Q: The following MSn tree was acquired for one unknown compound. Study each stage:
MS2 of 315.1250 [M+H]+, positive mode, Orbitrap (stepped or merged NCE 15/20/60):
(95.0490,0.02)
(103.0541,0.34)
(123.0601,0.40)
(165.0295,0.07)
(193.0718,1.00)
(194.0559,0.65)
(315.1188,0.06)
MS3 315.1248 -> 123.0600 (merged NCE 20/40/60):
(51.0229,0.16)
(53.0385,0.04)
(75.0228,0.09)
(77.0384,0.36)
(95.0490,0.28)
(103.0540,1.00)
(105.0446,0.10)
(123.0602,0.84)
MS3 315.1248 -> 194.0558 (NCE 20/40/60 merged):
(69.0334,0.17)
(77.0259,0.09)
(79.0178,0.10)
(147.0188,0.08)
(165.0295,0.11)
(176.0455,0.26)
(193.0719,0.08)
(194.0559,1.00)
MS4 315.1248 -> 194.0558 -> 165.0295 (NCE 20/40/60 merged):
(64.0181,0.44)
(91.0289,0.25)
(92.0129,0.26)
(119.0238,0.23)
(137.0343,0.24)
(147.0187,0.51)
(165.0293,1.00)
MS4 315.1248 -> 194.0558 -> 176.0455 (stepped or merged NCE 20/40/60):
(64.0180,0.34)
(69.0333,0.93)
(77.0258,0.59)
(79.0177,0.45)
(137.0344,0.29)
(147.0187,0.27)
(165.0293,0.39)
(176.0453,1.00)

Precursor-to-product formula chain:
C16H16FN4O2+ -(C8H8N4O2)-> C8H8F+
Q: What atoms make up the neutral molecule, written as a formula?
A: C16H15FN4O2
Q: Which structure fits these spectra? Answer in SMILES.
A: COc1ccc2nc(C(=O)NC(C)c3ccc(F)cc3)cn2n1
